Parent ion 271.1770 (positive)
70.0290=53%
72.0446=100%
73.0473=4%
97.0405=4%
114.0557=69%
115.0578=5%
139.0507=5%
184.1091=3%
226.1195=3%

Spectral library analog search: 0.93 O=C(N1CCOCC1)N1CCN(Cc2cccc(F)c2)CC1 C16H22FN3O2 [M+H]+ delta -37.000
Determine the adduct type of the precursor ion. [M+H]+
From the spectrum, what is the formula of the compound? C12H22N4O3
Give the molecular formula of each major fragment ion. 139.0507 C6H7N2O2+, 114.0557 C5H8NO2+, 97.0405 C4H5N2O+, 72.0446 C3H6NO+, 70.0290 C3H4NO+
Functional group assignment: urea, piperazine, morpholine
Write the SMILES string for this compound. CN(C)C(=O)N1CCN(C(=O)N2CCOCC2)CC1
Structure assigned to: N,N-dimethyl-4-(morpholine-4-carbonyl)piperazine-1-carboxamide
Instrument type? Bruker timsTOF Pro 2
Which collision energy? 40 eV
CCS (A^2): 157.7
